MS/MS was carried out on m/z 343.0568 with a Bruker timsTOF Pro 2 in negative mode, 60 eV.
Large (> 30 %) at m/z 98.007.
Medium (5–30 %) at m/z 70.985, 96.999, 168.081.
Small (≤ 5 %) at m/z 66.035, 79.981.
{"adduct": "[M-H]-", "neutral_mass": "344.0653", "candidate_formulas": "C9H14F6N2O3S (+3.3 ppm), C17H16N2O2S2 (-3.6 ppm), C10H18Cl2N4O5 (-3.9 ppm); 120 CHNOPSFCl formulas within 10 ppm", "formula": "C17H16N2O2S2", "fragments": "98.007 C4H4NS-, 96.999 C4H3NS-, 79.981 H2NO2S-", "groups": "sulfonamide, benzene ring, thiazole", "smiles": "O=S(=O)(NCCc1nccs1)c1ccc(-c2ccccc2)cc1"}
